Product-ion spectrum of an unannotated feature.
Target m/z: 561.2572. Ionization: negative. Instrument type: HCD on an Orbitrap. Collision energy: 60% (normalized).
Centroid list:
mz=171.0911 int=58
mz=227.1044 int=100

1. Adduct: [M+HCOO]-
2. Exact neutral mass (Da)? 516.2600
3. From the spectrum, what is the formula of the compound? C29H35F3N2O3
4. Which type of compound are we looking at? Trifluoromethylbenzenes
5. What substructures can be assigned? carboxylic acid, tertiary amine, benzene ring, trifluoromethyl
6. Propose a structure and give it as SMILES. CCc1cc(C(C)=NOCc2ccc(C3CCCCC3)c(C(F)(F)F)c2)ccc1CN1CC(C(=O)O)C1
7. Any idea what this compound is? Siponimod
